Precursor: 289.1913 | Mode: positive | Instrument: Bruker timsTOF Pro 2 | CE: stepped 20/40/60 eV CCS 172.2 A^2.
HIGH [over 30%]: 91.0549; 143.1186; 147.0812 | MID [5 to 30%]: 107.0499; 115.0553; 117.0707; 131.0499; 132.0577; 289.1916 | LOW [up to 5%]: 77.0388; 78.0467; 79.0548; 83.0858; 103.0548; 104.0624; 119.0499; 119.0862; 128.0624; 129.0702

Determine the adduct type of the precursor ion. [M+H]+
Neutral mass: 288.1838
Precursor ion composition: C17H25N2O2+
Give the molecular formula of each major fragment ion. 147.0812 C10H11O+; 143.1186 C7H15N2O+; 117.0707 C9H9+; 115.0553 C9H7+; 91.0549 C7H7+
Give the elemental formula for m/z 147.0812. C10H11O+
Neutral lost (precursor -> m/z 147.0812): C7H14N2O
Telltale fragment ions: 91.0549 = benzyl/tropylium
Q: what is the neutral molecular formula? C17H24N2O2
Anyone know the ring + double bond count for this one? 7
Please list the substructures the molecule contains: methoxy, urea, benzene ring
Structure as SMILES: COc1cccc2c1CCC2NC(=O)NC1CCCCC1
